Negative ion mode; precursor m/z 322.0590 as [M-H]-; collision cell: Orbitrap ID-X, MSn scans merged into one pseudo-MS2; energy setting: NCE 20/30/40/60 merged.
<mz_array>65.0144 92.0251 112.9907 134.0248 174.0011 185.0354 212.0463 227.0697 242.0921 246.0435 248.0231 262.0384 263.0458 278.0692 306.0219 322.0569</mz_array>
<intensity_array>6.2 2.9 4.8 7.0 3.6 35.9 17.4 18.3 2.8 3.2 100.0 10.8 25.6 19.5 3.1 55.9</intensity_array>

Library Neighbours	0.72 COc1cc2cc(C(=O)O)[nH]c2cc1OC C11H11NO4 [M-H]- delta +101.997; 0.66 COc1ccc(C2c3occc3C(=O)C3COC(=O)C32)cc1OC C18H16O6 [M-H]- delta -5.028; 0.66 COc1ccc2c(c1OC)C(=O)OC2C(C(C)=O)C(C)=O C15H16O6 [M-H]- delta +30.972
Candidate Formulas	C9H15Cl2N7O2 (-0.5 ppm), C9H19F2NO5S2 (-3.1 ppm), C14H14ClN3O4 (-3.1 ppm), C15H17NO3S2 (+4.0 ppm), C9H11F2N5O6 (-4.5 ppm); 36 CHNOPSFCl formulas within 5 ppm
Formula	C14H14ClN3O4
Fragments	278.0692 C13H13ClN3O2-; 262.0384 C12H9ClN3O2-; 248.0231 C11H7ClN3O2-; 246.0435 C12H9ClN3O-; 112.9907 C4H2ClN2-
Neutral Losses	CO2 (carbon dioxide) to 278.0692
Groups	carboxylic acid; methoxy; benzene ring; aryl chloride
Smiles	COc1ccc(CNc2nc(Cl)cnc2C(=O)O)c(OC)c1
